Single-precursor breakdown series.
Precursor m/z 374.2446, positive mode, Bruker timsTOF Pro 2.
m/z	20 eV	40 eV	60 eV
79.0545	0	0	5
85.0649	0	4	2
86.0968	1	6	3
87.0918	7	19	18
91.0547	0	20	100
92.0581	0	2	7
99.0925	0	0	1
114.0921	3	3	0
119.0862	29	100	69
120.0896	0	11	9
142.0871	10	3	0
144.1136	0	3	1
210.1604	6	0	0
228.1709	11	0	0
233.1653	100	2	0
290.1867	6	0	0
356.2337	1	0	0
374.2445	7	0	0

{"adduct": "[M+H]+", "formula": "C21H31N3O3", "smiles": "CCC(C)C(=O)NCC(=O)N1CCN(C(=O)C(C)(C)c2ccccc2)CC1"}
